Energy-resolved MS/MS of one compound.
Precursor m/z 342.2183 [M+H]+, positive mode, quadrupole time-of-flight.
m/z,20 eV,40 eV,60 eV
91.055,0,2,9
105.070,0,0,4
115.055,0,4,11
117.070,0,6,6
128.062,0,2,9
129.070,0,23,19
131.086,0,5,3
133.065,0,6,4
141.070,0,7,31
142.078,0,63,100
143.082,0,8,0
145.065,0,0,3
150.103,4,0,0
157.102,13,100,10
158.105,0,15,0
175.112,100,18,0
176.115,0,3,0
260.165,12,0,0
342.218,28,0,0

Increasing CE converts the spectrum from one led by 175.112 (C12H15O+) to one led by 142.078 (C11H10+).
formula: C20H27N3O2
smiles: CCC(C)(C)c1ccccc1C(=O)NC1CCOC1c1cnn(C)c1
